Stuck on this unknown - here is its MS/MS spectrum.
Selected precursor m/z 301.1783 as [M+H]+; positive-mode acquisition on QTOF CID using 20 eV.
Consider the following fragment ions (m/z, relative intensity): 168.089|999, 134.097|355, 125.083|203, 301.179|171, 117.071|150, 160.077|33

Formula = C15H20N6O
Smiles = CC1c2ccccc2CN1C(=O)NCc1nnc(N(C)C)[nH]1
Name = (1R)-N-{[5-(dimethylamino)-4H-1,2,4-triazol-3-yl]methyl}-1-methyl-2,3-dihydro-1H-isoindole-2-carboxamide
